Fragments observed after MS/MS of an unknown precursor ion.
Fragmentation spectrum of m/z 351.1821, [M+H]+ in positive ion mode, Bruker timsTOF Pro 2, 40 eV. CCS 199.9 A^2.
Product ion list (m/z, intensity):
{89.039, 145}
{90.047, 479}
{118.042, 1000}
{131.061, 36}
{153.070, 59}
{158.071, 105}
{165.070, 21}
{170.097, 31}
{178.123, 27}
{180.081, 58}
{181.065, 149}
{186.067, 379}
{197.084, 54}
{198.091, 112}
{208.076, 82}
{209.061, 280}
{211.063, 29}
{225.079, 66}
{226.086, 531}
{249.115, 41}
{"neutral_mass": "350.1743", "precursor_ion": "C20H23N4O2+", "fragments": "226.086 C14H12NO2+, 209.061 C14H9O2+, 186.067 C10H8N3O+, 90.047 C7H6+, 89.039 C7H5+", "formula": "C20H22N4O2", "rdbe": "12", "groups": "amide; phenol; benzene ring", "smiles": "N(C(=O)c1cccc(Cn2cncn2)c1)c1cc(C(C)(C)C)ccc1O", "name": "N-(5-tert-butyl-2-hydroxyphenyl)-3-[(1H-1,2,4-triazol-1-yl)methyl]benzamide"}
